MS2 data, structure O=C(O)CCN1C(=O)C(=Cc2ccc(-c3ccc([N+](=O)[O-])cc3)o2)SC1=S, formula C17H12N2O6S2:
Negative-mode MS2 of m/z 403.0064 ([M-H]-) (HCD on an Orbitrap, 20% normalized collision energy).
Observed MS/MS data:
large (over 30%): [330.9839 57.9752]
medium (5 to 30%): [44.9979]
